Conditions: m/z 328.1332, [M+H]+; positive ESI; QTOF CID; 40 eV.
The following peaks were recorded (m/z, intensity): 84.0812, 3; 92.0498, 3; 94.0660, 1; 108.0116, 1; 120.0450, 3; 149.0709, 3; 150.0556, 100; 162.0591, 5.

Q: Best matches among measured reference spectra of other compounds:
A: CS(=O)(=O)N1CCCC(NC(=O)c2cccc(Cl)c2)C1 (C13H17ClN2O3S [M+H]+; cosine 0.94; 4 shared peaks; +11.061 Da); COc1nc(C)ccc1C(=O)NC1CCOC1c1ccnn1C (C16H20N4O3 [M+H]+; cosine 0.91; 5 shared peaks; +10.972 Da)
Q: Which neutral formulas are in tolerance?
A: C14H21N3O4S (+2.0 ppm), C14H21F4NOS (-6.3 ppm), C20H16F3N (+7.5 ppm), C9H19F2N7O2S (-9.1 ppm); 50 CHNOPSFCl formulas within 10 ppm
Q: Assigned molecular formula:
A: C14H21N3O4S
Q: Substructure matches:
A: amide; sulfonamide; pyridine; piperidine
Q: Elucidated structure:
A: Cc1ccc(C(=O)NC2CCCN(S(C)(=O)=O)C2)c(=O)n1C
